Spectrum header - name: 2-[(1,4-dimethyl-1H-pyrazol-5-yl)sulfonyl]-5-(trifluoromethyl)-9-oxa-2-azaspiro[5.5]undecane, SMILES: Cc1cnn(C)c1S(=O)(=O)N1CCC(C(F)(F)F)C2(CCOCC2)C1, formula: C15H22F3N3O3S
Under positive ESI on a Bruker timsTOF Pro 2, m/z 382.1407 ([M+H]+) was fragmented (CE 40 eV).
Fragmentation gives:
peaks <- data.frame(mass = c(95.061, 111.056, 151.061, 159.023, 177.079, 178.084, 206.115, 382.141),
  i = c(10, 33, 9, 100, 9, 28, 17, 12),
  ion = c("C5H7N2+", NA, NA, "C5H7N2O2S+", NA, "C8H11F3N+", "C10H15F3N+", "C15H23F3N3O3S+"))
CCS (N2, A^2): 181.7
